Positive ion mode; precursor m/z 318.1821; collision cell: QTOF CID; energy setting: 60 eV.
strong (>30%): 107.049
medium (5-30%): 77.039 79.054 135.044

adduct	[M+H]+
formula	C17H23N3O3
name	tert-butyl 4-{[(5-propyl-1,3,4-oxadiazol-2-yl)amino]methyl}benzoate
smiles	CCCc1nnc(NCc2ccc(C(=O)OC(C)(C)C)cc2)o1
